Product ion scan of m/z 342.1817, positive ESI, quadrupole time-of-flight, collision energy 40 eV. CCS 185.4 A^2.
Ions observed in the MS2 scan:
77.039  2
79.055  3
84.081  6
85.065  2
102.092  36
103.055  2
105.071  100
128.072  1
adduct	[M+H]+
formula	C19H23N3O3
groups	alcohol; urea; benzene ring; pyridine; pyrrolidine
name	(2R)-2-(hydroxymethyl)-N-{1-[(4-methylphenyl)methyl]-2-oxo-1,2-dihydropyridin-3-yl}pyrrolidine-1-carboxamide
smiles	c1ccc(NC(=O)N2CCCC2CO)c(=O)n1Cc1ccc(C)cc1
